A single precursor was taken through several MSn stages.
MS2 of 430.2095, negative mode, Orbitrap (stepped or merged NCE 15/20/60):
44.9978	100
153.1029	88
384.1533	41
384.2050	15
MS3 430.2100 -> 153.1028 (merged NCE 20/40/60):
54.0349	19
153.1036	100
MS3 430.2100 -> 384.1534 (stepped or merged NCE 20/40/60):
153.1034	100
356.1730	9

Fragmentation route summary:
C21H28N5O5- -(C13H15N3O4)-> C8H13N2O-
Adduct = [M+HCOO]-
Formula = C20H27N5O3
Smiles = c1nnc(C2CCN(C(=O)CNC(=O)c3ccccc3OCC)CC2)n1CC
